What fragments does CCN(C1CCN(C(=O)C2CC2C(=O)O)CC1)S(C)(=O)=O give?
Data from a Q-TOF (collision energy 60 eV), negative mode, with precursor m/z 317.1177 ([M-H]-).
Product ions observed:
63.9626: 0.11 <O2S-> | 64.9706: 0.03 <HO2S-> | 78.9860: 0.17 <CH3O2S-> | 88.9936: 0.07 <C2H3NOS-> | 91.9811: 0.07 <CH2NO2S-> | 93.9970: 0.21 <CH4NO2S-> | 107.0046: 0.84 <C2H5NO2S-> | 122.0283: 1.00 <C3H8NO2S->
Ion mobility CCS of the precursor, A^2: 173.1
